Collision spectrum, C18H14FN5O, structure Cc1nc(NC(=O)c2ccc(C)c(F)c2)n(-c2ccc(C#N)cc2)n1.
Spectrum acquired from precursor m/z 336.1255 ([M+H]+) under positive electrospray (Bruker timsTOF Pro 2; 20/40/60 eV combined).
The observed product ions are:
{"MZ": [83.0289, 109.0449, 137.0400, 336.1258],
 "intensity": [12, 64, 100, 35],
 "annotation": ["", "C7H6F+", "C8H6FO+", "C18H15FN5O+"]}
Collision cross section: 183.6
